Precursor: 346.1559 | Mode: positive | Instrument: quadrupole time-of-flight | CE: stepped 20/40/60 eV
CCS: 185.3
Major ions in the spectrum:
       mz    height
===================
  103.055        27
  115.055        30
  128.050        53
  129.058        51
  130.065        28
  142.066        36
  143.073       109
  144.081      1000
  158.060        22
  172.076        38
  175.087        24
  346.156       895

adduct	[M+H]+
formula	C21H19N3O2
smiles	Cc1cc(C(=O)N2CCc3c(cccc3C(N)=O)C2)c2ccccc2n1
